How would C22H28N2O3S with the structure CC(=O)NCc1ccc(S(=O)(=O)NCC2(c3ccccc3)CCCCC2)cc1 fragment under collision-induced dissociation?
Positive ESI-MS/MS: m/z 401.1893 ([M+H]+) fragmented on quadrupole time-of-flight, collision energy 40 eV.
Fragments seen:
high, > 30 %: 91.055
mid, 5–30 %: 148.076 106.065 105.070 164.071 95.086 212.038 170.028
